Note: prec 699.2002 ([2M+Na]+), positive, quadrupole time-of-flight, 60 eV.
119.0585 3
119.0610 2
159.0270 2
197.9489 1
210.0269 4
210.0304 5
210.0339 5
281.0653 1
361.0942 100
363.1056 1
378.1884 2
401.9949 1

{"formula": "C14H18N4O4S", "name": "2-(1,2-dimethyl-1H-imidazole-4-sulfonamido)-N-(3-methoxyphenyl)acetamide", "smiles": "COc1cccc(NC(=O)CNS(=O)(=O)c2cn(C)c(C)n2)c1"}
